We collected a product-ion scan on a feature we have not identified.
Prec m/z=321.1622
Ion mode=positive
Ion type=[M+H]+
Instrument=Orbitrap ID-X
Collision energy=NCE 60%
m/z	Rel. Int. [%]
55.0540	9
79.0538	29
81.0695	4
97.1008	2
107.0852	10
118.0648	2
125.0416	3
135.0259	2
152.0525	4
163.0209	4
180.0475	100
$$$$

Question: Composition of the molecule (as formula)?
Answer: C17H24N2O2S
Question: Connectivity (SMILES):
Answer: c1(C(N)=O)c(NC(=O)CCC2CCCC2)sc2c1CCCC2
